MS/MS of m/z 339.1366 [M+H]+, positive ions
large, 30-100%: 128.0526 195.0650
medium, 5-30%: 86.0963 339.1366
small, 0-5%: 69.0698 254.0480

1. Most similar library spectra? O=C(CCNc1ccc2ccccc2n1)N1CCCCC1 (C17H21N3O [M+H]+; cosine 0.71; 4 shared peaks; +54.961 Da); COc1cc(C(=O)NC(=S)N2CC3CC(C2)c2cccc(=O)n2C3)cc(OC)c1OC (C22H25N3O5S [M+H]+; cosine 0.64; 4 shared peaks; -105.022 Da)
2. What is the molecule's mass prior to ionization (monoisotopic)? 338.1300
3. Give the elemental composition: C16H22N2O4S
4. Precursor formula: C16H23N2O4S+
5. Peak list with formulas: 195.0650 C10H11O4+, 128.0526 C6H10NS+, 86.0963 C5H12N+
6. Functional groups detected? amide; methoxy; benzene ring; piperidine
7. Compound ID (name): 3,4,5-trimethoxy-N-(1-piperidinylcarbothioyl)benzamide
8. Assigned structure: O=C(NC(=S)N1CCCCC1)c1cc(OC)c(OC)c(OC)c1
9. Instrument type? Orbitrap ID-X
10. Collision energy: 20% (normalized)
